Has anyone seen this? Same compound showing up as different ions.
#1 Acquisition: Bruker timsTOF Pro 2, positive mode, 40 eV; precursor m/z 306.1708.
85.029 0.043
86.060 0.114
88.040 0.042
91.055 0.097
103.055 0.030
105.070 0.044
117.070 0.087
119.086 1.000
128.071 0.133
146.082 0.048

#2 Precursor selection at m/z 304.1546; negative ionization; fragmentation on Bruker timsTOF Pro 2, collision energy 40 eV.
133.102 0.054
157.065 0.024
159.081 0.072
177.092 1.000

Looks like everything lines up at 305.1635 from 306.1708 as [M+H]+; 305.1619 from 304.1546 as [M-H]- neutral.
Formula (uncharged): C17H23NO4
Give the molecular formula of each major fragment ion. from the [M+H]+ precursor, 128.071 C6H10NO2+, 119.086 C9H11+, 117.070 C9H9+, 91.055 C7H7+, 86.060 C4H8NO+
SMILES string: Cc1ccccc1C(C)CC(=O)N1CCOC(CC(=O)O)C1
Name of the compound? 2-{4-[3-(2-methylphenyl)butanoyl]morpholin-2-yl}acetic acid
